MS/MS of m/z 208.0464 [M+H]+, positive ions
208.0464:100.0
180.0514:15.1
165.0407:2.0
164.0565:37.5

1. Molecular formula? C7H5N5O3
2. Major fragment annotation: 180.0514 C6H6N5O2+, 164.0565 C6H6N5O+
3. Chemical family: Organoheterocyclic compounds > Pteridines and derivatives
4. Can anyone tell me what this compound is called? pterin-6-carboxylic acid
5. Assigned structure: Nc1nc(=O)c2nc(C(=O)O)cnc2[nH]1
6. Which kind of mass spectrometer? Orbitrap ID-X
7. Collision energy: NCE 20%
